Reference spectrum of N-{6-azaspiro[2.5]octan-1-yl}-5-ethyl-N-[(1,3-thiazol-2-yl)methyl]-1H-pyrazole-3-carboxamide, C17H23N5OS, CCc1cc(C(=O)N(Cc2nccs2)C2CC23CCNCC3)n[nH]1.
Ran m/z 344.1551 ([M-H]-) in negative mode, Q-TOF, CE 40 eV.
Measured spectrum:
mz,intensity,formula
83.991,31,C3H2NS-
95.062,100,C5H7N2-
122.048,14,
162.068,38,C8H8N3O-
219.047,13,C10H9N3OS-
220.057,11,C10H10N3OS-
222.107,48,C11H16N3S-
259.154,11,
